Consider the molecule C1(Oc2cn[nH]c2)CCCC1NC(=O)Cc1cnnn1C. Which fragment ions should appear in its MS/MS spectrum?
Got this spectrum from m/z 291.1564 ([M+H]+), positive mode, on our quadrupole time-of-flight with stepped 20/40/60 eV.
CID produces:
84.0817: 21 <C5H10N+>
85.0407: 7 <C3H5N2O+>
96.0452: 9 <C5H6NO+>
96.0562: 7 <C4H6N3+>
96.0815: 13 <C6H10N+>
97.0640: 71 <C6H9O+>
108.0814: 17 <C7H10N+>
112.0638: 12
113.0715: 41 <C5H9N2O+>
124.0512: 23 <C5H6N3O+>
141.0778: 10 <C5H9N4O+>
151.0875: 18 <C8H11N2O+>
179.1187: 60
207.1252: 10 <C10H15N4O+>
263.1513: 69
291.1574: 100 <C13H19N6O2+>
